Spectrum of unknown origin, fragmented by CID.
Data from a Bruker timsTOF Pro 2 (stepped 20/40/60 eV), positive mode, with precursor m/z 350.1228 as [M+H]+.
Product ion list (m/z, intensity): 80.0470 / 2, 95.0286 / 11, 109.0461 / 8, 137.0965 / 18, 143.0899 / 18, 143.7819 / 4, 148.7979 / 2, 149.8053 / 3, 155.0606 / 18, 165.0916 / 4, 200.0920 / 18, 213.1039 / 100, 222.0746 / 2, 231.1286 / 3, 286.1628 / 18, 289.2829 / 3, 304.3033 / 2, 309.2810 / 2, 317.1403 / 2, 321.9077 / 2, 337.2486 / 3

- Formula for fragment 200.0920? C10H15FNS+
- What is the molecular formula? C18H20FNO3S
- Moieties: methoxy, sulfonamide, benzene ring, pyrrolidine, aryl fluoride
- In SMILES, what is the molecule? COc1ccc(C2CCCN2S(=O)(=O)Cc2ccc(F)cc2)cc1
